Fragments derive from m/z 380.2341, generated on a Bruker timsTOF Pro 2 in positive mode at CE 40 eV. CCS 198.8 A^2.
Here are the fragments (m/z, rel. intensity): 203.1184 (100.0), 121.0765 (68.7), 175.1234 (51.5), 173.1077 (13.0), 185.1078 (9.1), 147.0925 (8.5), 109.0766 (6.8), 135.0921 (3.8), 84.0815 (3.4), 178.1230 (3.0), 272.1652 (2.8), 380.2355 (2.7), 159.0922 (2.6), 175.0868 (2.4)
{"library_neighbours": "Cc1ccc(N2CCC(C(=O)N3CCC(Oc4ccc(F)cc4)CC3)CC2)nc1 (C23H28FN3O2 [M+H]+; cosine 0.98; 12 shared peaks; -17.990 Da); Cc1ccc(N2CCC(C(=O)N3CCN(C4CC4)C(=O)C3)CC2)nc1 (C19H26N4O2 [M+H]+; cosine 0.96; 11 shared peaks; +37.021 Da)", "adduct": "[M+H]+", "neutral_mass": "379.2260", "candidate_formulas": "C14H31FN7O2P (+1.9 ppm), C23H29N3O2 (+2.2 ppm), C18H35FNO4P (-5.1 ppm); 36 CHNOPSFCl formulas within 10 ppm", "formula": "C23H29N3O2", "fragments": "203.1184 C12H15N2O+; 175.1234 C11H15N2+; 121.0765 C7H9N2+", "diagnostic_ions": "84.0815 = tetrahydropyridinium (piperidine type)", "smiles": "Cc1ccc(N2CCC(C(=O)N3CCC(Oc4ccccc4)CC3)CC2)nc1", "name": "5-methyl-2-[4-(4-phenoxypiperidine-1-carbonyl)piperidin-1-yl]pyridine"}
